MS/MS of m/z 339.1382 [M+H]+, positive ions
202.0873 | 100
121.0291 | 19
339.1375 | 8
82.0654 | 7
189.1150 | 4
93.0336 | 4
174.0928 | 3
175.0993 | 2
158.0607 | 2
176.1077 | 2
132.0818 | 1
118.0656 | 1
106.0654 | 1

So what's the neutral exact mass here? 338.1300
Formulas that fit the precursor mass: C16H22N2O4S (+2.6 ppm), C9H19FN8O3S (+7.2 ppm), C15H21F3O5 (-9.4 ppm); 68 CHNOPSFCl formulas within 10 ppm
Molecular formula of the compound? C16H22N2O4S
Resolved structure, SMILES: CCS(=O)(=O)CCNC(=O)c1ccc(N2CCCCC2=O)cc1
Compound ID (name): N-[2-(ethanesulfonyl)ethyl]-4-(2-oxopiperidin-1-yl)benzamide
Instrument: Bruker timsTOF Pro 2
Which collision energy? 20/40/60 eV combined
Collision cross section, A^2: 184.8
